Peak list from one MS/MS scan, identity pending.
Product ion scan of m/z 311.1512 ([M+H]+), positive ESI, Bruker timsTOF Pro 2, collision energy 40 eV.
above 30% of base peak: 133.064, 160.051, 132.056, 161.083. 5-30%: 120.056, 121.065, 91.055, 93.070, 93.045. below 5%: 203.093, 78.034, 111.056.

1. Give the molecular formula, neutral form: C17H18N4O2
2. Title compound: N-methyl-2-(4-methylphenoxy)-N-({[1,2,4]triazolo[4,3-a]pyridin-3-yl}methyl)acetamide
3. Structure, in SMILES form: c1cccc2nnc(CN(C)C(=O)COc3ccc(C)cc3)n12
